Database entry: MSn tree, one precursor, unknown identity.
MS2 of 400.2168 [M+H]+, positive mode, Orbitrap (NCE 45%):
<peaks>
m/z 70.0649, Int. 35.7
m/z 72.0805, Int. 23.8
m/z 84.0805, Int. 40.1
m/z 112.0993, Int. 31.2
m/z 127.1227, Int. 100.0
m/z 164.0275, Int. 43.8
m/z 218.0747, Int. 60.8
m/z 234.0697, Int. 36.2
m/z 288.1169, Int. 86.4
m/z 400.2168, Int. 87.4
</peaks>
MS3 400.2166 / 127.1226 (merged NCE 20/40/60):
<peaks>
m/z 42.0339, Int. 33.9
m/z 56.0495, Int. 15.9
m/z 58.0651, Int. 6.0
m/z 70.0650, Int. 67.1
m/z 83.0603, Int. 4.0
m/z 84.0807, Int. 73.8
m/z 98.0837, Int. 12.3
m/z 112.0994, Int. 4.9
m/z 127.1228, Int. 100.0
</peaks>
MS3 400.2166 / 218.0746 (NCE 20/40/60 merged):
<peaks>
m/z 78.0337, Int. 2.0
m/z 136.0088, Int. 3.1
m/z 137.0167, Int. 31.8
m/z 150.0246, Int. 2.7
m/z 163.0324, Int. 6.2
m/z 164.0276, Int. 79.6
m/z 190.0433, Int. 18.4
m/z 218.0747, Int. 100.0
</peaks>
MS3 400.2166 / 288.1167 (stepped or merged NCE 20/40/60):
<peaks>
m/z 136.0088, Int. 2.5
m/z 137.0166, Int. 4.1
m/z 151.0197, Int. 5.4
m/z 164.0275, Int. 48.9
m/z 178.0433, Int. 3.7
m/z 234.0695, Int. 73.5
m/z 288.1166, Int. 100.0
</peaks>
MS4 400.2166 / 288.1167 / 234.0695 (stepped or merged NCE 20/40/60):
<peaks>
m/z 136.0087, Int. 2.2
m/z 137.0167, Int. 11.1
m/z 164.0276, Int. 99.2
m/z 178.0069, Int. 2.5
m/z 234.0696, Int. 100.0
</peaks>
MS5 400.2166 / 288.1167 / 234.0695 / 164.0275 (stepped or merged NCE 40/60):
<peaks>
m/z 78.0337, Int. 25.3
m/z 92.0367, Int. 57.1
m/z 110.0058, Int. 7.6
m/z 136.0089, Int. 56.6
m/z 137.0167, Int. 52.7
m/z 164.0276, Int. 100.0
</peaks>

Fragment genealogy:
C21H30N5OS+, minus C14H15N3OS gives C7H15N2+
C21H30N5OS+, minus C10H18N2O gives C11H12N3S+
C21H30N5OS+, minus C6H12N2 gives C15H18N3OS+, minus C4H6 gives C11H12N3OS+, minus C4H6O gives C7H6N3S+
What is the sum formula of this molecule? C21H29N5OS
Predicted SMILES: CCN1CCN(CC#CCOC2CCN(c3nc4cnccc4s3)CC2)CC1
Known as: 1-ethyl-4-{4-[(1-{[1,3]thiazolo[4,5-c]pyridin-2-yl}piperidin-4-yl)oxy]but-2-yn-1-yl}piperazine
